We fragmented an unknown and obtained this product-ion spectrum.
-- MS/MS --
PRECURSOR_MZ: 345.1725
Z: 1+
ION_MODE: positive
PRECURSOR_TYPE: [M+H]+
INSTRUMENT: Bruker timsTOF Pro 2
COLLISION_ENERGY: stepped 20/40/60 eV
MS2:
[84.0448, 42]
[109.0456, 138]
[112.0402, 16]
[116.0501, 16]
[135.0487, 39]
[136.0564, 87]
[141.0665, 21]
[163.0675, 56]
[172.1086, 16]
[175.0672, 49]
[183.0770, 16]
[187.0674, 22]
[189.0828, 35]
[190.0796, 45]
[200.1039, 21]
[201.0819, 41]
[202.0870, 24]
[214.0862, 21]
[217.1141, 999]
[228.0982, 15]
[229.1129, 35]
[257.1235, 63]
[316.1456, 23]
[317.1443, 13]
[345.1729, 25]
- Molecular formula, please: C18H21FN4O2
- What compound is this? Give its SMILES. CC1(C)CN(C(=O)C2(O)CNC2)C1c1nccn1-c1cccc(F)c1
